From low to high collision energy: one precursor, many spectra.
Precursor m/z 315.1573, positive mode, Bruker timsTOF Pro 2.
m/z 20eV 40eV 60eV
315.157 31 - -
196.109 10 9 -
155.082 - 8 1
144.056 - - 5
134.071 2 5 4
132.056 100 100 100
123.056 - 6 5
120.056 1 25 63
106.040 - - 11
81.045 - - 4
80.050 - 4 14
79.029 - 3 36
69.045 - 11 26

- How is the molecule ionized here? [M+H]+
- Main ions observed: 196.109 C9H14N3O2+, 132.056 C7H6N3+, 120.056 C6H6N3+, 106.040 C5H4N3+, 80.050 C5H6N+, 79.029 C4H3N2+, 69.045 C3H5N2+
- Predicted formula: C15H18N6O2
- Best-matching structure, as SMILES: n1c(C)noc1C1CC(OC)CN1Cc1cnc2ncccn12
- Name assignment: 5-[(2R,4R)-1-({imidazo[1,2-a]pyrimidin-3-yl}methyl)-4-methoxypyrrolidin-2-yl]-3-methyl-1,2,4-oxadiazole
